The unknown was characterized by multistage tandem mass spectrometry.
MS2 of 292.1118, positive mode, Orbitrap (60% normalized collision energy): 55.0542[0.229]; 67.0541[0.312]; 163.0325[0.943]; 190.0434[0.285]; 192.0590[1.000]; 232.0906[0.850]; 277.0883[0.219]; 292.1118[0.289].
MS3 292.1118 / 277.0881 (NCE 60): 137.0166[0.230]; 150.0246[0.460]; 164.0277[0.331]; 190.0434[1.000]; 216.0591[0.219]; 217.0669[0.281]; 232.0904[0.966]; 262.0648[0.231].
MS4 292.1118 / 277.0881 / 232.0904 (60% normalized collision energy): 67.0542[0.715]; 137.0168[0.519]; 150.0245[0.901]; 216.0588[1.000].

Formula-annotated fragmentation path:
C14H18N3O2S+, minus CH3 gives C13H15N3O2S+, minus CHO2 gives C12H14N3S+
Adduct	[M+H]+
Formula	C14H17N3O2S
Smiles	CCc1cc2c(N3CC(C)C(C(=O)O)C3)ncnc2s1
